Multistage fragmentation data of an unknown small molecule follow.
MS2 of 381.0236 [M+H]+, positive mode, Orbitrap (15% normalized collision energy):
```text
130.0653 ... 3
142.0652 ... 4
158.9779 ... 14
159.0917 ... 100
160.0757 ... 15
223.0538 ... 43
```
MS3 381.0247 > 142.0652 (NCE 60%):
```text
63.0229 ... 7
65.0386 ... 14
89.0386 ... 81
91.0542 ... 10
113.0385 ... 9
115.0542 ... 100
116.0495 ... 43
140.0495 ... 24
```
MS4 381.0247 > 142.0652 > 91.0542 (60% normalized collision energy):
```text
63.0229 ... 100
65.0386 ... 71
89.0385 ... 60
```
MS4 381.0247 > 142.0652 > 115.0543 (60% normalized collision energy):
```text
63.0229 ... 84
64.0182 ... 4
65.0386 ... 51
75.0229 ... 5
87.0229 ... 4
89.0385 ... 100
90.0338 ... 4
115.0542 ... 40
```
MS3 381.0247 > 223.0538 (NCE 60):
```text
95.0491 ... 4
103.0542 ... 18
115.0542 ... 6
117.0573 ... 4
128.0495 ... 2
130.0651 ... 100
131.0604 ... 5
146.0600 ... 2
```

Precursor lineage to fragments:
C15H14ClN4O2S2+ -(C5H6ClN3O2S2)-> C10H8N+ -(C3HN)-> C7H7+
C15H14ClN4O2S2+ -(C5H6ClN3O2S2)-> C10H8N+ -(CHN)-> C9H7+
C15H14ClN4O2S2+ -(C5H3ClN2S)-> C10H11N2O2S+
Which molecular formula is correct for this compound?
C15H13ClN4O2S2
Canonical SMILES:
NCCc1cn(S(=O)(=O)c2c(Cl)nc3sccn23)c2ccccc12
